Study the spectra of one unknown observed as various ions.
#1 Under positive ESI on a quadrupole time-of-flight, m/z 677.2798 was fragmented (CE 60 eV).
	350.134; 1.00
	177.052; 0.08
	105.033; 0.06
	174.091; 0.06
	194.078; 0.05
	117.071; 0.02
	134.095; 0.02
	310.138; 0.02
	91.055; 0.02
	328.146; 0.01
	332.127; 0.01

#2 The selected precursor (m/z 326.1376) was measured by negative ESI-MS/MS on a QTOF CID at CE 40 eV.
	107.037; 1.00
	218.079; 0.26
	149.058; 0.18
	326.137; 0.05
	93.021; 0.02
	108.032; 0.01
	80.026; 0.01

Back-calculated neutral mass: 327.1453 from 677.2798 as [2M+Na]+, 327.1449 from 326.1376 as [M-H]-.
{"formula": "C15H17N7O2", "fragments": "from the [M-H]- precursor, 218.079 C8H8N7O-, 149.058 C5H5N6-, 107.037 C4H3N4-", "smiles": "Cc1nc(C(=O)NC(CO)Cc2ccccc2)nn1-c1nnc[nH]1"}
